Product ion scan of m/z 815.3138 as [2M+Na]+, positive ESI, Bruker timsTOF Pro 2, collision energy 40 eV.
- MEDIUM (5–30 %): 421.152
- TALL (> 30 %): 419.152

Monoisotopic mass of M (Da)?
396.1620
Assigned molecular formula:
C21H24N4O2S
Precursor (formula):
C42H48N8NaO4S2+
